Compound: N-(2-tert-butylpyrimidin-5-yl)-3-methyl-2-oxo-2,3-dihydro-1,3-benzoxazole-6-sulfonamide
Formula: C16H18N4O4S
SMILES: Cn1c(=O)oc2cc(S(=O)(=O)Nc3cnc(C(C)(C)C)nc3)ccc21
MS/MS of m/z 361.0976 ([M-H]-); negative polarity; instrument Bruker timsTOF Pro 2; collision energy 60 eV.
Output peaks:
strong (>30%): 148.0406 150.1042 345.0667 253.1100
medium (5-30%): 266.0806 212.0025 135.0804 267.0892 134.0725 240.0778 237.0781 159.0198 281.1050 222.0915 239.0938 149.0119 282.1122
weak (<5%): 265.0730 133.0171 238.0867
